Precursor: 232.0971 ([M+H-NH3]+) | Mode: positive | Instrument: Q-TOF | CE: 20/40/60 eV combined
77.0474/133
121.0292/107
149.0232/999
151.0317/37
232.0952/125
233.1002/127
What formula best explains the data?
C13H16N2O3
Which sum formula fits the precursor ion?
C13H14NO3+
Does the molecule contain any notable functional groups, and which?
amide, primary amine, benzene ring, piperidine
Canonical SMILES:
NC1CCCN(C(=O)c2cccc3c2OCO3)C1
